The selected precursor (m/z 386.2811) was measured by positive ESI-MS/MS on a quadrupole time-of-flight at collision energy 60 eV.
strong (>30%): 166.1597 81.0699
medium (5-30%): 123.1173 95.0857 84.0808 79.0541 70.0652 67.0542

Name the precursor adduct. [M+H]+
Predicted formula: C23H35N3O2
Detected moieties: amide, tertiary amine, benzene ring, pyrrolidine
Inferred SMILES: Cc1cc(C)c(NC(=O)CNC(=O)CN2CCC3(CCCCCC3)C2)c(C)c1
Which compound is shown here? 2-{2-azaspiro[4.6]undecan-2-yl}-N-{[(2,4,6-trimethylphenyl)carbamoyl]methyl}acetamide
